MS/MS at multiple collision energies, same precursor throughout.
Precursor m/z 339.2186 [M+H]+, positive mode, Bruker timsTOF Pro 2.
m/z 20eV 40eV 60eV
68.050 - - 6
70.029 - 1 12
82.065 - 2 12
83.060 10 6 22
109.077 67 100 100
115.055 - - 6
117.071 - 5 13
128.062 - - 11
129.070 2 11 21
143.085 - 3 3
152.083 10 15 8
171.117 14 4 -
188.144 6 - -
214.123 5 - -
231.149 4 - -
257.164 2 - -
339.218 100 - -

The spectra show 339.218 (C20H27N4O+) as the strongest signal at low energy, with 109.077 (C6H9N2+) taking its place at high energy.
1. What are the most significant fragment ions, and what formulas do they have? 171.117 C13H15+; 152.083 C7H10N3O+; 129.070 C10H9+; 128.062 C10H8+; 117.071 C9H9+; 109.077 C6H9N2+; 83.060 C4H7N2+; 82.065 C5H8N+
2. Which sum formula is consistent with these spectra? C20H26N4O
3. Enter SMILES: CC(NC(=O)NCC1CC12CCCc1ccccc12)c1cnn(C)c1
